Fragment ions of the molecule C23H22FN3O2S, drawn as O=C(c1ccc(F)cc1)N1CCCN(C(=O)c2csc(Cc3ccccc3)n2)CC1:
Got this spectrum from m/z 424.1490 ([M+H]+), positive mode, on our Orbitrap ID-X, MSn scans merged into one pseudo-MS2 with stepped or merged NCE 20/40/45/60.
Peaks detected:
53.0022;0.024 [C3HO+]
56.9793;0.021
65.0385;0.050 [C5H5+]
74.0150;0.130
75.0228;0.719 [C6H3+]
89.0385;0.020 [C7H5+]
91.0541;0.228 [C7H7+]
93.0334;0.029 [C6H5O+]
95.0291;0.106 [C6H4F+]
113.0397;0.512
123.0239;1.000 [C7H4FO+]
123.0350;0.389
134.0184;0.166
220.0428;0.425
424.1488;0.139 [C23H23FN3O2S+]
